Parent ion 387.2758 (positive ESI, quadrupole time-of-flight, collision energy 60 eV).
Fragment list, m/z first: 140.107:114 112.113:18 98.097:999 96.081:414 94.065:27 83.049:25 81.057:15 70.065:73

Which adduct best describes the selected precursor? [M+H]+. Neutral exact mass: 386.2682. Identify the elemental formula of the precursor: C22H35N4O2+. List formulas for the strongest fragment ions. 140.107 C8H14NO+, 98.097 C6H12N+, 96.081 C6H10N+, 70.065 C4H8N+. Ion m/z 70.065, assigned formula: C4H8N+. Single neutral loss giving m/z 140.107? C14H21N3O. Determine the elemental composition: C22H34N4O2. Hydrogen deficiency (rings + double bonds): 8. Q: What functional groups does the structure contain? amide; tertiary amine; benzene ring; piperidine. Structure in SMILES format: Cc1ccc(NC(=O)CC2CCN(C)CC2)cc1NC(=O)CN1CCCCC1.
